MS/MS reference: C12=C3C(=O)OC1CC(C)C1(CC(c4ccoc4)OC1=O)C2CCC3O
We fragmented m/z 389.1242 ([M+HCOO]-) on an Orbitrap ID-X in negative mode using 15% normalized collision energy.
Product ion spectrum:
tall: 44.9979 [CHO2-] 325.1059. medium: 343.1179 [C19H19O6-].
